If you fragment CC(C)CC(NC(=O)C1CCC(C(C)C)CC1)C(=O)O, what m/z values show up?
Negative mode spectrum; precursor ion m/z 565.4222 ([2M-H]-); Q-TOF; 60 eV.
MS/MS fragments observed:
m/z	intensité %	attribution
130.088	63	C6H12NO2-
168.139	3	C10H18NO-
236.202	16	C15H26NO-
238.219	56	C15H28NO-
282.208	100	C16H28NO3-
